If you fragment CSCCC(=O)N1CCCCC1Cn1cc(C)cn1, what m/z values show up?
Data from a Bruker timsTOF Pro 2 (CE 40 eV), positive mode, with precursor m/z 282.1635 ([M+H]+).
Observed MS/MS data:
98.097 23 C6H12N+
152.108 100 C9H14NO+
200.111 21 C10H18NOS+
Collision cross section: 164.4
